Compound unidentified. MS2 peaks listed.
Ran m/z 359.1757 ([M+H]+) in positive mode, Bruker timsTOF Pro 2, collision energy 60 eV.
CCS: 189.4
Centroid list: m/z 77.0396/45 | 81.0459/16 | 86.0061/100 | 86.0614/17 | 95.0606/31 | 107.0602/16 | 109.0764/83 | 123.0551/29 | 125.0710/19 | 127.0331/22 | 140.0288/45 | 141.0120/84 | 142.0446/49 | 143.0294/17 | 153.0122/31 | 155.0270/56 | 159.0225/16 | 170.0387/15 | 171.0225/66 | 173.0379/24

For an [M+H]+ ion, the uncharged species has mass 359.1757 - 1.0073 = 358.1684 Da.
Mass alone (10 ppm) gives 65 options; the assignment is C15H26N4O4S, error +2.6 ppm, RDBE 5.
MS2 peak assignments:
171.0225 C6H7N2O2S+, loss of C9H20N2O2
155.0270 C6H7N2OS+, loss of C9H20N2O3
142.0446 C5H8N3S+, loss of C10H19NO4
141.0120 C5H5N2OS+, loss of C10H22N2O3
140.0288 C5H6N3S+, loss of C10H21NO4
109.0764 C6H9N2+, loss of C9H18N2O4S
86.0061 C3H4NS+, loss of C12H23N3O4
Verdict: S(=O)(=O)(c1c(C)nn(CC(=O)NC(C)CC)c1C)N1CCOCC1 (formula C15H26N4O4S).
